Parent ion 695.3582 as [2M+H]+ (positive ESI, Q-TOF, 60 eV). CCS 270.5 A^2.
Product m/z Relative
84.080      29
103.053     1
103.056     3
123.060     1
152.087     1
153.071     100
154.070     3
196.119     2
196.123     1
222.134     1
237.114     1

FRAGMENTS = 153.071 C9H10FO+; 84.080 C5H10N+
FORMULA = C17H22FN5O2
GROUPS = amide, methoxy, secondary amine, benzene ring, piperidine, aryl fluoride
NAME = N-[1-(2-fluoro-6-methoxyphenyl)ethyl]-1-(piperidin-4-yl)-1H-1,2,3-triazole-4-carboxamide
SMILES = C1CC(n2cc(C(=O)NC(C)c3c(F)cccc3OC)nn2)CCN1
